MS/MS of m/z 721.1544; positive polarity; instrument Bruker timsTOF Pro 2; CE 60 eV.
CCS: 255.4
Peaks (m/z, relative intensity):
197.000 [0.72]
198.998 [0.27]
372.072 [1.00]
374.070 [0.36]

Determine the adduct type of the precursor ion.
[2M+Na]+
What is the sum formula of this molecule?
C16H16ClN3O4
Assign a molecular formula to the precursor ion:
C32H32Cl2N6NaO8+
Assign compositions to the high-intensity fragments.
197.000 C9H6ClO3+
Top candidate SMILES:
Cc1nc(C2CCCN2C(=O)c2cc(Cl)c3c(c2)OCCO3)no1
